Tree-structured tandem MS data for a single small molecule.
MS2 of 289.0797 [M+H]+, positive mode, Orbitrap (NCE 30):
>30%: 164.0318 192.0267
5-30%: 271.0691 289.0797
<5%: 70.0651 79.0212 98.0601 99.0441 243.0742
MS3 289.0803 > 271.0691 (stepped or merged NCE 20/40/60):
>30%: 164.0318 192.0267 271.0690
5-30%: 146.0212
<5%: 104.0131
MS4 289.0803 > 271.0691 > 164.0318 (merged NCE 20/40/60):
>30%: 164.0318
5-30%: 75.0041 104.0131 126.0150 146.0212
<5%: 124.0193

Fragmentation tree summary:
C12H12F3N2O3+ -(H2O)-> C12H10F3N2O2+
1. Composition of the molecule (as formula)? C12H11F3N2O3
2. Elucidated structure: O=C(O)C1CCN(C(=O)c2ccc(C(F)(F)F)cn2)C1
